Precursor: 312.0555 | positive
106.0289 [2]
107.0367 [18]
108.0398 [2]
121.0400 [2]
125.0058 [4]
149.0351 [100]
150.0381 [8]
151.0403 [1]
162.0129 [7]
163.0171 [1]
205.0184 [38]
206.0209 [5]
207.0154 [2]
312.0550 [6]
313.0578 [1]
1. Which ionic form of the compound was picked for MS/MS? [M+H]+
2. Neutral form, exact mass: 311.0477
3. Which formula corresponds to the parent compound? C14H9N5O2S
4. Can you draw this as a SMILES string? Cc1occc1-c1nnc(Sc2ccc3nccnc3n2)o1
5. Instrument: Bruker timsTOF Pro 2
6. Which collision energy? 20 eV
7. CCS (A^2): 167.2
